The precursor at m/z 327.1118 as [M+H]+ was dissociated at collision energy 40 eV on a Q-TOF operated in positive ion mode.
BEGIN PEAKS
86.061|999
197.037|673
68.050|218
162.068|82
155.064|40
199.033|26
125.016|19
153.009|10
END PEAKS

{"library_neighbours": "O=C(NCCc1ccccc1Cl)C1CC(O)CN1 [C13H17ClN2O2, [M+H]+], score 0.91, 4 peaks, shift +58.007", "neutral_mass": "326.1033", "formula": "C15H19ClN2O4", "fragments": "197.037 C10H10ClO2+; 155.064 C9H12Cl+; 86.061 C4H8NO+; 68.050 C4H6N+", "smiles": "O=C(NCCc1cc(Cl)c2c(c1)OCCO2)C1CC(O)CN1"}
